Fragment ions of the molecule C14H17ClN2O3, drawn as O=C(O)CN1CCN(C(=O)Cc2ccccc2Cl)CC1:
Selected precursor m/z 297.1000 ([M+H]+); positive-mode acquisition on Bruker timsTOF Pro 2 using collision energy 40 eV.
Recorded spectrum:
70.0652 7 C4H8N+
84.0686 5 C4H8N2+
89.0390 3 C7H5+
99.0920 79 C5H11N2+
102.0552 5 C4H8NO2+
125.0157 100 C7H6Cl+
145.0974 37 C6H13N2O2+
Ion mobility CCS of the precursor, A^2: 168.3
